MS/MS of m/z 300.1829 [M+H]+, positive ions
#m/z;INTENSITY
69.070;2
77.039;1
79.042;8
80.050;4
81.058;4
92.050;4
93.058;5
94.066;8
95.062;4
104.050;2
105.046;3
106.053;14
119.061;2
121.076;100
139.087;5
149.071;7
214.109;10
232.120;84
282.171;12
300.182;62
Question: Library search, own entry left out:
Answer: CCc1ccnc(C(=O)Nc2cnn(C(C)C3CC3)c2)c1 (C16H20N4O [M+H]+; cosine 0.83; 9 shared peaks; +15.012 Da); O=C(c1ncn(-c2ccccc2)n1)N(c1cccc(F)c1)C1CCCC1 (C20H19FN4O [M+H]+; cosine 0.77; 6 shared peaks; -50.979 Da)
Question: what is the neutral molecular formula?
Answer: C16H21N5O
Question: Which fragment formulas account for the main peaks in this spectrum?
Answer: 282.171 C16H20N5+, 232.120 C11H14N5O+, 214.109 C11H12N5+, 121.076 C7H9N2+, 106.053 C6H6N2+
Question: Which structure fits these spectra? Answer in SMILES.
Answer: CC(C1CC1)n1nccc1NC(=O)c1cc(N(C)C)ccn1
Question: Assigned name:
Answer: N-[1-(1-cyclopropylethyl)-1H-pyrazol-5-yl]-4-(dimethylamino)pyridine-2-carboxamide
Question: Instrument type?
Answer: Bruker timsTOF Pro 2
Question: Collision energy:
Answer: stepped 20/40/60 eV
